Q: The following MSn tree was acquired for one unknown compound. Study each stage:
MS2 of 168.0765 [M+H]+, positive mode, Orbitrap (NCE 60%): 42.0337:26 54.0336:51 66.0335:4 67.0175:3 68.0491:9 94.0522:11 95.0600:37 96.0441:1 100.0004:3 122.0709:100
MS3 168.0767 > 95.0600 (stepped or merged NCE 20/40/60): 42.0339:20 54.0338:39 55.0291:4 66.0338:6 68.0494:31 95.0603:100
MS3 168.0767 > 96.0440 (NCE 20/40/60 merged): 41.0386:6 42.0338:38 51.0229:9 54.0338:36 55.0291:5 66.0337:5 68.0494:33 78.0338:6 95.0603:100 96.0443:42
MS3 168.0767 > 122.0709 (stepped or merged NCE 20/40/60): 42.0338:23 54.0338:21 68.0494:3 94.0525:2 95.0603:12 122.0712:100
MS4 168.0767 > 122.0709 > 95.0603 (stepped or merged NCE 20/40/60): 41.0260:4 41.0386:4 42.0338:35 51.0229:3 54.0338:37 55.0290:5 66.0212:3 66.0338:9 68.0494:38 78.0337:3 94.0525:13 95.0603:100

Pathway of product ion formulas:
C7H10N3O2+ -(C2H3NO2)-> C5H7N2+
C7H10N3O2+ -(CH2O2)-> C6H8N3+ -(CHN)-> C5H7N2+
MolecularFormula:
C7H9N3O2
Which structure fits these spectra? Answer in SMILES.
Cc1cc(NCC(=O)O)ncn1
